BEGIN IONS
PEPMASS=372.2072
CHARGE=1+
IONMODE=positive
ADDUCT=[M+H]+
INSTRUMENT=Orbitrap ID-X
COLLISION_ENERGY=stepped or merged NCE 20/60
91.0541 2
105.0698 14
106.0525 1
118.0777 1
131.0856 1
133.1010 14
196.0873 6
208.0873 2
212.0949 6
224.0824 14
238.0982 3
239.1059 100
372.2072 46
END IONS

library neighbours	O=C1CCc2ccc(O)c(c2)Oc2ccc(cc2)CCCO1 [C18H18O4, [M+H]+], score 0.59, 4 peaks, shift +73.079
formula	C24H25N3O
diagnostic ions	91.0541 = benzyl/tropylium
class	Benzimidazoles / Phenylbenzimidazoles
groups	methoxy; aniline nitrogen; benzene ring; imidazole
smiles	c1(C(C)C)ccc(CNc2ccc3c(c2)ncn3-c2ccc(OC)cc2)cc1
